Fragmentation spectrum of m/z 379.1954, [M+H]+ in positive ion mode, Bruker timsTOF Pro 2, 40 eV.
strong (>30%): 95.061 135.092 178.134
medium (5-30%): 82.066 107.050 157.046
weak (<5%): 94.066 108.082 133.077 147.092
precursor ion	C19H25F2N4O2+
formula	C19H24F2N4O2
groups	amide, tertiary amine, benzene ring, pyrrolidine, pyrazole
name	N-{[4-(difluoromethoxy)phenyl]methyl}-2-{3-[(1-methyl-1H-pyrazol-4-yl)methyl]pyrrolidin-1-yl}acetamide
smiles	N1(CC(=O)NCc2ccc(OC(F)F)cc2)CCC(Cc2cnn(C)c2)C1
